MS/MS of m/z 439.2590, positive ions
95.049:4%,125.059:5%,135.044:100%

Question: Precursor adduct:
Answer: [M+H]+
Question: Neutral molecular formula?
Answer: C26H34N2O4
Question: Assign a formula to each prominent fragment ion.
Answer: 135.044 C8H7O2+, 95.049 C6H7O+
Question: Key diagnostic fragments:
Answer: 135.044 = methylenedioxybenzyl or methoxybenzoyl
Question: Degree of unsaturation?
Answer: 11
Question: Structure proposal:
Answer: COc1ccc(C(=O)NCC2(C)CC(NC(=O)c3ccc(OC)cc3)CC(C)(C)C2)cc1
Question: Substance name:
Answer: 4-methoxy-N-(3-{[(4-methoxybenzoyl)amino]methyl}-3,5,5-trimethylcyclohexyl)benzamide
Question: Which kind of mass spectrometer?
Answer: Orbitrap ID-X
Question: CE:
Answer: NCE 60
